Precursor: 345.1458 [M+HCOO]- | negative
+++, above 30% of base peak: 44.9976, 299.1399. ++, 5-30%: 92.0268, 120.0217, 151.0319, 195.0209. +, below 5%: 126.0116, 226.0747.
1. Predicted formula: C17H20N2O3
2. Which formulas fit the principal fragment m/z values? 299.1399 C17H19N2O3-; 120.0217 C7H4O2-; 92.0268 C6H4O-
3. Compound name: 4-(2-ethoxyethoxy)-N-(pyridin-3-ylmethyl)benzamide
4. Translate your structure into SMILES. CCOCCOc1ccc(C(=O)NCc2cccnc2)cc1
5. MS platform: Orbitrap ID-X, MSn scans merged into one pseudo-MS2
6. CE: NCE 15/20/40/60 merged
